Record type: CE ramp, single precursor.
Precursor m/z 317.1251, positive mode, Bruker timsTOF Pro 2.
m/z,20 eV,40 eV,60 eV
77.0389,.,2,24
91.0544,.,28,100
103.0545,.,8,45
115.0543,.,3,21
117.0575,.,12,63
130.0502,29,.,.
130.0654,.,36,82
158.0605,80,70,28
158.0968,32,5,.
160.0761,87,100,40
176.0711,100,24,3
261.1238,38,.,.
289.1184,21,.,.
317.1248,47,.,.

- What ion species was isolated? [M+H]+
- Formula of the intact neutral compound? C15H16N4O4
- Known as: 4-[1-(3-methylphenyl)-1H-1,2,3-triazole-4-carbonyl]morpholine-2-carboxylic acid
- Structure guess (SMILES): C(=O)(c1cn(-c2cccc(C)c2)nn1)N1CCOC(C(=O)O)C1
